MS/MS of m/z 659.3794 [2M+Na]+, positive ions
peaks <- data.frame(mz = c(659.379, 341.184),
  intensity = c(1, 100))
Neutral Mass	318.1943
Formula	C18H26N2O3
Fragments	341.184 C18H26N2NaO3+
Instrument	Bruker timsTOF Pro 2
Collision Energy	20 eV
Ccs	248.2
